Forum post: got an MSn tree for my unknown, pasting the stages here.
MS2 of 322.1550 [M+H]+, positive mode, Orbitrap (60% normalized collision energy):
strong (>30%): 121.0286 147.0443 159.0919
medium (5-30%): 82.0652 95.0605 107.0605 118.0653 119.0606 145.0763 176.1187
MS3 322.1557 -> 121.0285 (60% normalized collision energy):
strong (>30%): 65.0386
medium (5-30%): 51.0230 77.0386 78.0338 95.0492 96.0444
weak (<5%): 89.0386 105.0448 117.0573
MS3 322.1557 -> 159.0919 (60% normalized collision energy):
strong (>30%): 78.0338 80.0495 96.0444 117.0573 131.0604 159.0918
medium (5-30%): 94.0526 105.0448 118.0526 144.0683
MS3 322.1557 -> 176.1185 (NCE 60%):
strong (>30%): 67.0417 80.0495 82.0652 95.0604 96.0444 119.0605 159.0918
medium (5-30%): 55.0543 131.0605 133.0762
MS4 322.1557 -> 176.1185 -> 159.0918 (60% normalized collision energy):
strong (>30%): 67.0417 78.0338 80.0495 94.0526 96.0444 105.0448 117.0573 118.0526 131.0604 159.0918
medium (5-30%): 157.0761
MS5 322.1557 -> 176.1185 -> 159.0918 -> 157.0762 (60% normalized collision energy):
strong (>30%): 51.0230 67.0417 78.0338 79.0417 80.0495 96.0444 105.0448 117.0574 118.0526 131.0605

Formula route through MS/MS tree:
C19H20N3O2+ -(C12H15N3)-> C7H5O2+
C19H20N3O2+ -(C9H9NO2)-> C10H11N2+
C19H20N3O2+ -(C9H6O2)-> C10H14N3+ -(H3N)-> C10H11N2+ -(H2)-> C10H9N2+
- State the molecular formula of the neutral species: C19H19N3O2
- What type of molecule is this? Organoheterocyclic compounds > Diazinanes > Piperazines
- Connectivity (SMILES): C12CC(CN1c1ccccn1)N(C=CC(=O)c1ccccc1O)C2
